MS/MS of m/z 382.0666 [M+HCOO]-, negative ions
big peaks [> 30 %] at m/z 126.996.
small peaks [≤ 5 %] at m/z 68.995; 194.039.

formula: C14H15ClF3NO3
precursor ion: C15H16ClF3NO5-
fragments: 126.996 C6H4ClO-
rdbe: 6
smiles: CC(Oc1cccc(Cl)c1)C(=O)N1CCC(O)(C(F)(F)F)C1
instrument: Bruker timsTOF Pro 2
collision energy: 40 eV
ccs: 179.0
